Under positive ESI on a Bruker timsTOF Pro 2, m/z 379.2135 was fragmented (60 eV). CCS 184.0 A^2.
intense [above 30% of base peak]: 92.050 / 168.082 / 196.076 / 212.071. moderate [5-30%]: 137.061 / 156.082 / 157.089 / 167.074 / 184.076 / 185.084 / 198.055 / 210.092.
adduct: [M+H]+
neutral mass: 378.2056
candidate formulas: C22H26N4O2 (+1.7 ppm), C12H30N10S2 (-9.0 ppm), C10H23F5N10 (+9.2 ppm); 52 CHNOPSFCl formulas within 10 ppm
formula: C22H26N4O2
smiles: COc1ccc(OCc2ccccn2)c(CN2CCCC2c2cnn(C)c2)c1
name: 2-[(4-methoxy-2-{[2-(1-methyl-1H-pyrazol-4-yl)pyrrolidin-1-yl]methyl}phenoxy)methyl]pyridine
